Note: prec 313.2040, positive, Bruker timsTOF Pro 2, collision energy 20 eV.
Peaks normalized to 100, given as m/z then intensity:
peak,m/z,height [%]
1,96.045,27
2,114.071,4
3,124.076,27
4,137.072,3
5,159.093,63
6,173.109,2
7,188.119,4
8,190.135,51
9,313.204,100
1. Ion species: [M+H]+
2. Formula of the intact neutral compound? C15H25FN4O2
3. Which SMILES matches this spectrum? CCc1noc(C)c1CN(C)CC1CC(F)CN1CC(N)=O
